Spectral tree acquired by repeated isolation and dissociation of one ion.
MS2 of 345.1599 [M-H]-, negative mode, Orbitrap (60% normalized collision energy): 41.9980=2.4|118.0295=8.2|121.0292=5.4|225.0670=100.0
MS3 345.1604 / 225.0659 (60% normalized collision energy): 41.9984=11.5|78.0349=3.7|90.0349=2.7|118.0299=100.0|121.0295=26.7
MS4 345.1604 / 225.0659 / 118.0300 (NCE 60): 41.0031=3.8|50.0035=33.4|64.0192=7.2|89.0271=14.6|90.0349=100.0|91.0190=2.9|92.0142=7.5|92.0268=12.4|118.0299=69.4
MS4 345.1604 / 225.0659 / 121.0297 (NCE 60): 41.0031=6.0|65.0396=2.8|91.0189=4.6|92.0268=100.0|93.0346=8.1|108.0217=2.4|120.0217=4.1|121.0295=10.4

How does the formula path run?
C22H21N2O2-, minus C9H12 gives C13H9N2O2-, minus C6H5NO gives C7H4NO-
Formula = C22H22N2O2
Smiles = CCOc1ccc(C(Cc2ccccc2)NC(=O)c2ccncc2)cc1
